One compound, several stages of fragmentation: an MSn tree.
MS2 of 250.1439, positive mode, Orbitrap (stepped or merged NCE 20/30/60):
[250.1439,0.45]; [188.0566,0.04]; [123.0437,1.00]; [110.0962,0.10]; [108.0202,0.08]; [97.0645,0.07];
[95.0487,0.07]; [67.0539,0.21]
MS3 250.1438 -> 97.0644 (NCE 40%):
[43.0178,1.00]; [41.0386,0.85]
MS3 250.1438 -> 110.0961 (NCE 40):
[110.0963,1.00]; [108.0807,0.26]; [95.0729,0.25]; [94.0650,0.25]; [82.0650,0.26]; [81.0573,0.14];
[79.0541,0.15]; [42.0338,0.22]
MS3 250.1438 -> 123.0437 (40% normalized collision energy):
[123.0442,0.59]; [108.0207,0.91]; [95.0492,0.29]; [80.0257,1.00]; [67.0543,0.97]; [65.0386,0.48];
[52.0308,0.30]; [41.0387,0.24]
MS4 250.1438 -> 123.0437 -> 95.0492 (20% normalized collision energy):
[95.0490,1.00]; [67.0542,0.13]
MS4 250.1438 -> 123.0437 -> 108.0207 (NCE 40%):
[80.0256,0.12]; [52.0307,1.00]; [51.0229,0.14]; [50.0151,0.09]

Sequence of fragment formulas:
C14H20NO3+ -(C8H11NO2)-> C6H9O+
C14H20NO3+ -(C7H8O3)-> C7H12N+
C14H20NO3+ -(C7H13NO)-> C7H7O2+ -(CO)-> C6H7O+
C14H20NO3+ -(C7H13NO)-> C7H7O2+ -(CH3)-> C6H4O2+
Q: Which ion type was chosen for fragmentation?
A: [M+H-H2O]+
Q: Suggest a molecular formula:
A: C14H21NO4
Q: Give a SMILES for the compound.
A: CCc1occc1C(=O)N(C)CC1(O)CCOCC1
